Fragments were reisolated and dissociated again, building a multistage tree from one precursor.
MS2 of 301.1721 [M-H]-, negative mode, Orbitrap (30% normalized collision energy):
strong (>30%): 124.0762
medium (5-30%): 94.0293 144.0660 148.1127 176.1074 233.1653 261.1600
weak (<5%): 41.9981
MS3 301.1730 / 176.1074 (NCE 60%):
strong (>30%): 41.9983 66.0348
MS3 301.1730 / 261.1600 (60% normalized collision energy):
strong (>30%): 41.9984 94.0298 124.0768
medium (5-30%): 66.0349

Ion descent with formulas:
C15H23F2N2O2-, minus C4H9F2NO gives C11H14NO-
C15H23F2N2O2-, minus F2H2 gives C15H21N2O2-
1. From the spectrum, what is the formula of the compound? C15H24F2N2O2
2. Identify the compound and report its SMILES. CC(C)NC(=O)C1CCCC(NC(=O)C2C(C)C2(F)F)C1
